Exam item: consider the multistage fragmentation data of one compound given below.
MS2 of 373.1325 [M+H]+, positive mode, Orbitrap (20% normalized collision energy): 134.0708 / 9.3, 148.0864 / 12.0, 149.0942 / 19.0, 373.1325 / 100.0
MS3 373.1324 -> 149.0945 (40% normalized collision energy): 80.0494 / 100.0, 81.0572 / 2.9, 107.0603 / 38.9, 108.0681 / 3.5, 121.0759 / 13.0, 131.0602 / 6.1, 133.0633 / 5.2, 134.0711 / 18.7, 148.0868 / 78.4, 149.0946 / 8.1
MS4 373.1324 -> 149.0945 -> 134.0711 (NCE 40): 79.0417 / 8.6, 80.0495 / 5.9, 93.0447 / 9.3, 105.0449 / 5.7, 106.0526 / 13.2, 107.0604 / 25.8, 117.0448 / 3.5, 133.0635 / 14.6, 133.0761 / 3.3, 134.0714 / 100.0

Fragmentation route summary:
C18H21N4O3S+ -(C10H10NO3S)-> C8H11N3+ -(CH3)-> C7H8N3+
Question: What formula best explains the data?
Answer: C18H20N4O3S
Question: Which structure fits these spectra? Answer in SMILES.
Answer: Cc1ncc(NS(=O)(=O)c2ccc3c(c2)CCCC(=O)N3)c(C2CC2)n1
